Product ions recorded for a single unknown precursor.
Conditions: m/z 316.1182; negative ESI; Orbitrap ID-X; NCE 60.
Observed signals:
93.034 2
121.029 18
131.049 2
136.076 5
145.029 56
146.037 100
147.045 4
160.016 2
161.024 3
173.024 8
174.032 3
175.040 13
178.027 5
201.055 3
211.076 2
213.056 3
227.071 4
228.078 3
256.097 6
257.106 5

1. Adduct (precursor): [M-H]-
2. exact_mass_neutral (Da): 317.1263
3. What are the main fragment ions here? 175.040 C10H7O3-, 173.024 C10H5O3-, 146.037 C9H6O2-, 145.029 C9H5O2-, 121.029 C7H5O2-
4. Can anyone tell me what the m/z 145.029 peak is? C9H5O2-
5. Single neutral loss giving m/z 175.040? C7H11NO2
6. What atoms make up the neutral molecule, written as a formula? C17H19NO5
7. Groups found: carboxylic acid; amide; methoxy; benzene ring; piperidine
8. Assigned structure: c12cc(OC)ccc1OCC(C(=O)N1CCC(C(=O)O)CC1)=C2
